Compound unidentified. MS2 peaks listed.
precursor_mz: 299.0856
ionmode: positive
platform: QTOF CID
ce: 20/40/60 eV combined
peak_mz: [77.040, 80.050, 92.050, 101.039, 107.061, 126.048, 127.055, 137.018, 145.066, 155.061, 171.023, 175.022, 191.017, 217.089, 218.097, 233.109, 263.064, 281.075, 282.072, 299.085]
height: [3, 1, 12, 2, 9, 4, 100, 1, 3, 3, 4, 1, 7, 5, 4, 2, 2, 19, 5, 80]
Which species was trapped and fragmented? [M+H]+
Anyone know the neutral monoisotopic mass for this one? 298.0776
Proposed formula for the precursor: C16H15N2O2S+
Propose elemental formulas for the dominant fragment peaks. 281.075 C16H13N2OS+, 191.017 C10H7O2S+, 127.055 C10H7+, 107.061 C6H7N2+, 92.050 C6H6N+
Calculated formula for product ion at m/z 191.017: C10H7O2S+
What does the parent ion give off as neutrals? H2O (water) to 281.075
What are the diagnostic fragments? 77.040 = phenyl
So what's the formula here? C16H14N2O2S
In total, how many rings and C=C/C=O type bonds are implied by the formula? 11
Which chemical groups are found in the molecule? sulfonamide, benzene ring, pyridine
Any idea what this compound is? N-[(pyridin-2-yl)methyl]naphthalene-2-sulfonamide
Assigned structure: O=S(=O)(NCc1ccccn1)c1ccc2ccccc2c1
